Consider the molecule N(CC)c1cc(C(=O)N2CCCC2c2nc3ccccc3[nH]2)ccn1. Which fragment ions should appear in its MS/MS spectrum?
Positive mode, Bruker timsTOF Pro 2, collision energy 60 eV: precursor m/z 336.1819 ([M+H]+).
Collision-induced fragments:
- s (above 30% of base peak): 94.0658, 156.0689 [C10H8N2+], 171.0924 [C11H11N2+]
- m (5-30%): 119.0611 [C7H7N2+], 121.0767 [C7H9N2+], 131.0611 [C8H7N2+], 132.0687 [C8H8N2+], 169.0766 [C11H9N2+]
- w (below 5%): 92.0500 [C6H6N+], 93.0577, 149.0725 [C8H9N2O+], 155.0609 [C10H7N2+]
